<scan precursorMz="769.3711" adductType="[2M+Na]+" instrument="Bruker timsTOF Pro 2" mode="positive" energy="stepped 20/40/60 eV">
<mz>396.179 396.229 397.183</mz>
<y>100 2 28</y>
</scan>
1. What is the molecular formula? C22H23N5O
2. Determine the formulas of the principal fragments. 396.179 C22H23N5NaO+
